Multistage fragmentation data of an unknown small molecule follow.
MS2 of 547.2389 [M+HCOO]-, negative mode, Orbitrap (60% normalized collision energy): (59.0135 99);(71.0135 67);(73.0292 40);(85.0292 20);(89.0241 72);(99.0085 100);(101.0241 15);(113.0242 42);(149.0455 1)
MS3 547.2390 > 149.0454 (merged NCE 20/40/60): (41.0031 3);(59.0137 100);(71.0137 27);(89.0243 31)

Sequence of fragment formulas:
C25H39O13- -(C20H30O8)-> C5H9O5-
Formula: C24H38O11
Class: Fatty Acyls / Fatty acyl glycosides
Np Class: Terpenoids > Apocarotenoids
Smiles: CC1=CC(=O)CC(C)(C)C1C=CC(C)OC1OC(CO)C(O)C(O)C1OC1OCC(O)(CO)C1O
Name: Salvionoside B
